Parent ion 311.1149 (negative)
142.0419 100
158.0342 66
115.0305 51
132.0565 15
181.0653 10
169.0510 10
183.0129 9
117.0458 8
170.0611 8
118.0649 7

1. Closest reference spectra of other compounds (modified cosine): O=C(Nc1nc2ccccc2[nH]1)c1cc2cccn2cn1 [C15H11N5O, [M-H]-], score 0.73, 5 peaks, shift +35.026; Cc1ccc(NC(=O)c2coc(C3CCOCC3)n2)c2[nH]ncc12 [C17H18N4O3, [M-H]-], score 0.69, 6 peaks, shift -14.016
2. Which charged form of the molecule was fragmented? [M-H]-
3. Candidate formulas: C16H16N4O3 (-0.2 ppm), C15H24Cl2F2 (-0.4 ppm), C12H20F3N2O2P (+2.3 ppm), C11H16F4N4O2 (+4.0 ppm); 42 CHNOPSFCl formulas within 10 ppm
4. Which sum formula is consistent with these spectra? C16H16N4O3
5. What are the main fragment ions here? 158.0342 C8H4N3O-, 142.0419 C8H4N3-, 132.0565 C7H6N3-, 117.0458 C7H5N2-, 115.0305 C7H3N2-
6. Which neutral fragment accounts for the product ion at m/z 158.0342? C8H11NO2
7. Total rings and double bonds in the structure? 11
8. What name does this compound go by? N-(1H-1,3-benzodiazol-4-yl)-2-(oxan-4-yl)-1,3-oxazole-4-carboxamide
9. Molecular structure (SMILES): O=C(Nc1cccc2[nH]cnc12)c1coc(C2CCOCC2)n1
10. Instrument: Bruker timsTOF Pro 2
11. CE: 60 eV
12. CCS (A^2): 201.8
